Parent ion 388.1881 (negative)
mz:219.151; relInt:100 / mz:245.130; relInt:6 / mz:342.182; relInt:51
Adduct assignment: [M+HCOO]-. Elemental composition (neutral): C19H25N3O3. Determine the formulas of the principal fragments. 342.182 C19H24N3O3-; 245.130 C14H17N2O2-; 219.151 C13H19N2O-. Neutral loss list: CH2O2 (formic acid from the adduct) to 342.182. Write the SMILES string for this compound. Cc1ccccc1C(C)(C)CNC(=O)CNC(=O)NCc1ccco1. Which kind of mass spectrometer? Bruker timsTOF Pro 2. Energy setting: 20/40/60 eV combined. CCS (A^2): 194.8.
